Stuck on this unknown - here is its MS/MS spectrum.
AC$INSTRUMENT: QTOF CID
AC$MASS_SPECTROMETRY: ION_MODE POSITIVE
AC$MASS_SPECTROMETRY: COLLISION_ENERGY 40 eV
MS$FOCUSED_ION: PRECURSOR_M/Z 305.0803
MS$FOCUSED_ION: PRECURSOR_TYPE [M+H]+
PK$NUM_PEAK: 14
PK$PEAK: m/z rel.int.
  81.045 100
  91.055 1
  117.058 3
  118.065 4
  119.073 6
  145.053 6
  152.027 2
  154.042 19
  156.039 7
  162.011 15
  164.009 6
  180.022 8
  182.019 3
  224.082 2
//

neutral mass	304.0727
fragments	180.022 C9H7ClNO+; 162.011 C9H5ClN+; 154.042 C8H9ClN+; 119.073 C8H9N+; 118.065 C8H8N+; 81.045 C4H5N2+
formula	C14H13ClN4O2
groups	amide, benzene ring, pyrazole, aryl chloride
name	2-(4-chloro-2,3-dihydro-1H-indol-1-yl)-2-oxo-N-[(1H-pyrazol-3-yl)methyl]acetamide
smiles	O=C(NCc1cc[nH]n1)C(=O)N1CCc2c(Cl)cccc21
